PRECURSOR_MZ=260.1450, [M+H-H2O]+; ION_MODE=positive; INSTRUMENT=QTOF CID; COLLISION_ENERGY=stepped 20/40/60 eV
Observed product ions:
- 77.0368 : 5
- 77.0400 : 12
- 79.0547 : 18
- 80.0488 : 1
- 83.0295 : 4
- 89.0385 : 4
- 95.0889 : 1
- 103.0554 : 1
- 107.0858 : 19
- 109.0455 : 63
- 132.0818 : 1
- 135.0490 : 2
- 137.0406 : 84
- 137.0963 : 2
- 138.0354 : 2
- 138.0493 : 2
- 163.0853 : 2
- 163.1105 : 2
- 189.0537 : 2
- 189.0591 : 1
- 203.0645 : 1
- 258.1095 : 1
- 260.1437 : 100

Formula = C16H20FNO2
Smiles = Cc1cc(F)ccc1C(=O)NC1C2CCC(C2)C1CO
Name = 4-fluoro-N-[3-(hydroxymethyl)bicyclo[2.2.1]heptan-2-yl]-2-methylbenzamide
